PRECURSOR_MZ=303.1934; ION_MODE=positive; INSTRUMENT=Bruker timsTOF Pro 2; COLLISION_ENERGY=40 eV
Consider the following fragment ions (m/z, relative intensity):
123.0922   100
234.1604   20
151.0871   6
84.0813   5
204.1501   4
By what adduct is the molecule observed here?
[M+H]+
How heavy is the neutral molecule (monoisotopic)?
302.1855
Deduce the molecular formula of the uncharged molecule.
C15H22N6O
Precursor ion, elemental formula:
C15H23N6O+
Major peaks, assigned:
234.1604 C13H20N3O+, 204.1501 C12H18N3+, 151.0871 C8H11N2O+, 123.0922 C7H11N2+, 84.0813 C5H10N+
Best-matching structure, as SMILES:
Cc1nn(C)c(C)c1CC(=O)N1CCCC1Cn1ccnn1
